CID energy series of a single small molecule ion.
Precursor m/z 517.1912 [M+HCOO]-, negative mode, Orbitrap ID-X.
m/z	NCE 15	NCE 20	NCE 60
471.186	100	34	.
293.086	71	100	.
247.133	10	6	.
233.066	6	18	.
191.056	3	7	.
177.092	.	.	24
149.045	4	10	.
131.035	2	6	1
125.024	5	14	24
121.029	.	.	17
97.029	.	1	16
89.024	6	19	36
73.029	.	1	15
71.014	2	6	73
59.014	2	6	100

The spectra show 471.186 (C22H31O11-) as the strongest signal at low energy, with 59.014 (C2H3O2-) taking its place at high energy.
What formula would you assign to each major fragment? 471.186 C22H31O11-; 293.086 C11H17O9-; 247.133 C15H19O3-; 233.066 C9H13O7-; 177.092 C11H13O2-; 125.024 C6H5O3-; 121.029 C7H5O2-; 97.029 C5H5O2-. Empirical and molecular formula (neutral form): C22H32O11. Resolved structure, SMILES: CC(C)=CCc1cc(OC2OC(COC3OCC(O)(CO)C3O)C(O)C(O)C2O)ccc1O.
